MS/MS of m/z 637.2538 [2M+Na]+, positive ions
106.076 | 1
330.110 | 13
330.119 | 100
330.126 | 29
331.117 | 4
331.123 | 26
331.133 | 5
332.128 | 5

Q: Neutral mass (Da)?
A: 307.1321
Q: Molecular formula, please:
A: C18H17N3O2
Q: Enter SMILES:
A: O=C(Nc1ccc(N2CCCC2)cn1)c1cc2ccccc2o1
Q: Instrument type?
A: Bruker timsTOF Pro 2
Q: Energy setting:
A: 60 eV
Q: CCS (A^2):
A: 264.3
